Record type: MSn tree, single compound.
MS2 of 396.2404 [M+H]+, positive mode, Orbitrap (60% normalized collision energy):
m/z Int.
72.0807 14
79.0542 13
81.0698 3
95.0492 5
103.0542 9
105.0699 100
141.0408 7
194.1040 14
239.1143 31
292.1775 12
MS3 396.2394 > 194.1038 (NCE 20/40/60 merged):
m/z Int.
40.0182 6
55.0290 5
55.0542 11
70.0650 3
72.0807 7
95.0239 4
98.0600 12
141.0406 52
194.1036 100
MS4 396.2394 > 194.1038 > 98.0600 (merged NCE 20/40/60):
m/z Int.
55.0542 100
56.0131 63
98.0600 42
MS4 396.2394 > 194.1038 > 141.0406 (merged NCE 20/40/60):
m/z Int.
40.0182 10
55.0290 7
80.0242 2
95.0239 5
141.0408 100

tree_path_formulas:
C22H30N5O2+ -(C14H18O)-> C8H12N5O+ -(C3H4N4)-> C5H8NO+
Molecular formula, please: C22H29N5O2
Structure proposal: O=C(c1nnc(N2CCC3(CCOC3)C2)n1CCc1ccccc1)N1CCCC1
